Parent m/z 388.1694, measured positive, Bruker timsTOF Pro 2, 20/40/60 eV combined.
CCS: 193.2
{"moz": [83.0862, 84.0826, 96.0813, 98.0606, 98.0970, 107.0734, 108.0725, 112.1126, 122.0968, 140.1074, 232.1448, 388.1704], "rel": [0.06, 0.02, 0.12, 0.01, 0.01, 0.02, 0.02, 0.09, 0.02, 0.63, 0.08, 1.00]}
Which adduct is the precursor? [M+H]+. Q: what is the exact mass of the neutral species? 387.1617. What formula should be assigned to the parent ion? C20H26N3O3S+. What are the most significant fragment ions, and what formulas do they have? 140.1074 C8H14NO+, 112.1126 C7H14N+, 96.0813 C6H10N+. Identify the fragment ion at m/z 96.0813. C6H10N+. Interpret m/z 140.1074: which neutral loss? C12H12N2O2S. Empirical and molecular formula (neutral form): C20H25N3O3S. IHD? 10. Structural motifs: amide, tertiary amine, aniline nitrogen, sulfonamide, benzene ring, piperidine. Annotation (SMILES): O=S(=O)(Nc1cccc(NC(=O)C2CCN(C)C(C)C2)c1)c1ccccc1.
